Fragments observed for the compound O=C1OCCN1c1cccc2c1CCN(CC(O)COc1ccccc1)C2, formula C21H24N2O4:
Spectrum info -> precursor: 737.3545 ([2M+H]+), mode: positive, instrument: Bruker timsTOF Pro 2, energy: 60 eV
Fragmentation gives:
mz,intensity
202.0894,2
231.1131,13
257.1293,11
275.1405,13
369.1824,100
